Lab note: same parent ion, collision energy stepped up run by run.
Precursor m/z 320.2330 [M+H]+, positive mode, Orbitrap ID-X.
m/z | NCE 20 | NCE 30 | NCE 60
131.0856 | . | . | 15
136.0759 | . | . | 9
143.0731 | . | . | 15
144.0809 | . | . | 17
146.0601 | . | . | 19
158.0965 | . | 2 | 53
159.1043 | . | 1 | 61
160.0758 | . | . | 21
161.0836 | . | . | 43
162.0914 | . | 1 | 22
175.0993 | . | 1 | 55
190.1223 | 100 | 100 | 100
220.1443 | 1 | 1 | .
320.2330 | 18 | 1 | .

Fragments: 190.1223 C12H16NO+; 175.0993 C11H13NO+; 162.0914 C10H12NO+; 161.0836 C10H11NO+; 160.0758 C10H10NO+; 159.1043 C11H13N+; 158.0965 C11H12N+; 146.0601 C9H8NO+
Formula: C18H29N3O2
Smiles: COc1c(N)ccc2c1CCCC(N1CCN(CCO)CC1)C2
